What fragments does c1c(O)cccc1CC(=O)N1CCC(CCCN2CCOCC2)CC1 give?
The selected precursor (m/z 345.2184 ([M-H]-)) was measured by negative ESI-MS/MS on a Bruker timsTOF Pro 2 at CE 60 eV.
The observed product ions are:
   Ion m/z   Relative
   106.043        999
   119.049        100
   133.030        435
   216.104        185
   230.118         36
   258.148         27
   345.217         43
Collision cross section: 184.7
